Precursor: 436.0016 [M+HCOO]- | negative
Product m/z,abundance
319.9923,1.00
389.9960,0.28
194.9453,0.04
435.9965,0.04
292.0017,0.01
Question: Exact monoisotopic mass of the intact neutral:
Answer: 391.0031
Question: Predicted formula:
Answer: C15H13BrF3NO3
Question: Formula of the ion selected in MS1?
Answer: C16H14BrF3NO5-
Question: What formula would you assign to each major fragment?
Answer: 389.9960 C15H12BrF3NO3-; 319.9923 C14H11BrNO3-; 194.9453 C8H4BrO-
Question: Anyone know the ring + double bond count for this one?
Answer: 8
Question: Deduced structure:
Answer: O=C(c1cc2cc(Br)ccc2o1)N1CCCC1C(O)C(F)(F)F
Question: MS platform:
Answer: Bruker timsTOF Pro 2
Question: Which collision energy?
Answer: 20 eV
Question: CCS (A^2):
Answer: 184.8
